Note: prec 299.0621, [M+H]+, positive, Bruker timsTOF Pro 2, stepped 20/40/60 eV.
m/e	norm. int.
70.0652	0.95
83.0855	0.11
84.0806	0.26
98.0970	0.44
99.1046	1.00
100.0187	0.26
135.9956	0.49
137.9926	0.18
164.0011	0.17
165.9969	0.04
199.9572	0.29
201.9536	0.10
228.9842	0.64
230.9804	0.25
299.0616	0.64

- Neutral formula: C13H15ClN2O2S
- Which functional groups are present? nitrile, sulfonamide, benzene ring, aryl chloride
- Deduced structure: N#Cc1ccc(S(=O)(=O)N2CCCCCC2)cc1Cl
